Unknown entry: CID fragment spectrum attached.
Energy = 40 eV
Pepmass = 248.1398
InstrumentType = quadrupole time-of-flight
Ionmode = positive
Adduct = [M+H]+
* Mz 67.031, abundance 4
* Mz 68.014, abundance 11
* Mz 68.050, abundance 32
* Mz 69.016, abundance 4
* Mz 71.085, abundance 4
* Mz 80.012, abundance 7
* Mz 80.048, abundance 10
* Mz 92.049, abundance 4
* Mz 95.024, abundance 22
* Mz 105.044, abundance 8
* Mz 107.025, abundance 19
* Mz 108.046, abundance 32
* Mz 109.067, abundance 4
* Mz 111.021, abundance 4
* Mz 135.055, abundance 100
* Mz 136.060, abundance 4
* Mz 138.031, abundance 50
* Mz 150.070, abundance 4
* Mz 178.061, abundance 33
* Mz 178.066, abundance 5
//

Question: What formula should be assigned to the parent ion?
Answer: C13H18N3O2+
Question: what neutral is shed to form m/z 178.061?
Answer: C5H10
Question: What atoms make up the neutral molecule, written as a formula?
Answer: C13H17N3O2
Question: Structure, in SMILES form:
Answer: C(Cn1c(=O)c(C#N)cn(C2CC2)c1=O)C(C)C
Question: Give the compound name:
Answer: 1-cyclopropyl-3-(3-methylbutyl)-2,4-dioxo-1,2,3,4-tetrahydropyrimidine-5-carbonitrile
